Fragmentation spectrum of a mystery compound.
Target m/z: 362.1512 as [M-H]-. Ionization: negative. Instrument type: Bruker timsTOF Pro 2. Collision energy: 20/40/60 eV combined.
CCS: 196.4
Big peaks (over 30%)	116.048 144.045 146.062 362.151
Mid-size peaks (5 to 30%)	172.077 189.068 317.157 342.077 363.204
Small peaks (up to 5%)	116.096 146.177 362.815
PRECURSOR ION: C21H20N3O3-
FORMULA: C21H21N3O3
GROUPS: amide; lactam; benzene ring
SMILES: CC(NC(=O)C1CC(=O)Nc2ccccc21)c1ccc2c(c1)CCC(=O)N2
